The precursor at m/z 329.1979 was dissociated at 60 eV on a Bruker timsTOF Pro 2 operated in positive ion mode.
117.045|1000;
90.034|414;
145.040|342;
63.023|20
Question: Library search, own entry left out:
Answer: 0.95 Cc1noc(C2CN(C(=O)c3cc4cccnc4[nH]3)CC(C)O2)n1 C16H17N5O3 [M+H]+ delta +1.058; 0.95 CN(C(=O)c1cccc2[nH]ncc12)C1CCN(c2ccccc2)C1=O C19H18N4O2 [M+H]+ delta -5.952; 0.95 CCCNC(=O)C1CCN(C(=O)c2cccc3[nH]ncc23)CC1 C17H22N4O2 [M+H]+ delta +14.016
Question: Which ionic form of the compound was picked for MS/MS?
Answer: [M+H]+
Question: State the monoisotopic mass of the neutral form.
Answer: 328.1899
Question: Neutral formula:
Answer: C18H24N4O2
Question: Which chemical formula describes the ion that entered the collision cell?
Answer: C18H25N4O2+
Question: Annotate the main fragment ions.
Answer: 145.040 C8H5N2O+; 117.045 C7H5N2+; 90.034 C6H4N+
Question: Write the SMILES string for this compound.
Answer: N(C)(C(=O)C1CCN(C(=O)c2cccc3[nH]ncc23)CC1)C(C)C
